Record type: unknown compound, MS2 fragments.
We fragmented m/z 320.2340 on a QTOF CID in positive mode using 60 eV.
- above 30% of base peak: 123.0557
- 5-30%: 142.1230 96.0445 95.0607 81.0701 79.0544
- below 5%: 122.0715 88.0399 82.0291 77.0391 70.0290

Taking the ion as [M+H]+, the neutral mass is 320.2340 - 1.0073 = 319.2267 Da.
Elemental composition C18H29N3O2 (+2.3 ppm, RDBE 6), picked from 10 formulas within 10 ppm.
What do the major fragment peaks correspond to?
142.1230 C8H16NO+, loss of C10H14N2O
123.0557 C6H7N2O+, loss of C12H23NO
95.0607 C5H7N2+, loss of C13H23NO2
81.0701 C6H9+, loss of C12H21N3O2
79.0544 C6H7+, loss of C12H23N3O2
Structure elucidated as Cc1nn(C(C)(C)C)c(C)c1C(=O)N1CCOC2CCCCC21; its formula is C18H29N3O2.
